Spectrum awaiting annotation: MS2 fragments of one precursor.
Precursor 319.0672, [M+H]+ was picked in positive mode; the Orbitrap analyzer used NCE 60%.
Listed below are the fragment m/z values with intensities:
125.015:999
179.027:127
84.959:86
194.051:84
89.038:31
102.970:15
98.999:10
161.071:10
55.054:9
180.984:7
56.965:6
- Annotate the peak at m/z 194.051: C9H10N2OS+
- What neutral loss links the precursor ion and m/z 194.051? C7H6Cl
- Signature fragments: 125.015 = chlorobenzyl
- Formula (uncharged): C16H15ClN2OS
- Substructure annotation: methoxy, thioether, benzene ring, imidazole, aryl chloride
- 2D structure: COc1ccc2c(c1)nc(SCc1ccc(Cl)cc1)n2C
- Which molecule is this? 2-[(4-chlorophenyl)methylthio]-5-methoxy-1-methylbenzimidazole
